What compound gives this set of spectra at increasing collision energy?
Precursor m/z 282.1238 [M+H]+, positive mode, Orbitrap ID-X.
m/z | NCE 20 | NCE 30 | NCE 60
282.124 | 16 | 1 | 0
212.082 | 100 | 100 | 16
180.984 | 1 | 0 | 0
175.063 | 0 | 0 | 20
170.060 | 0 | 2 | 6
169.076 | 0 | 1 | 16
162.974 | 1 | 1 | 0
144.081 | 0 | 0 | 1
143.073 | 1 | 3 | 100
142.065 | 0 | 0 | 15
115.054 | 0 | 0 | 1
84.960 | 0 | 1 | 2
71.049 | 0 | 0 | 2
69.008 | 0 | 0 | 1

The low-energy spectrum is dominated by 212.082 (C12H10N3O+), the high-energy spectrum by 143.073 (C10H9N+).
Formula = C16H15N3O2
Smiles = Cc1ccnc2ccc(-c3nc(C4CCCO4)no3)cc12
Name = 4-methyl-6-[3-(oxolan-2-yl)-1,2,4-oxadiazol-5-yl]quinoline
